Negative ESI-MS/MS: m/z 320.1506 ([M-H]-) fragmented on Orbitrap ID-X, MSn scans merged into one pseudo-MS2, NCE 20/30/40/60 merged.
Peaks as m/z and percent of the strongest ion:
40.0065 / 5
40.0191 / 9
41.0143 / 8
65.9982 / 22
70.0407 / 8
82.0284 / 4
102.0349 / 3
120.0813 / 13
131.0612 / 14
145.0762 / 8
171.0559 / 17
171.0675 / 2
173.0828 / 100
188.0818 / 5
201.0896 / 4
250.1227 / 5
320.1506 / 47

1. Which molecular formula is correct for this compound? C18H19N5O
2. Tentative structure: Cc1ccc(NC(=O)c2nnn(Cc3ccccc3)c2N)cc1C
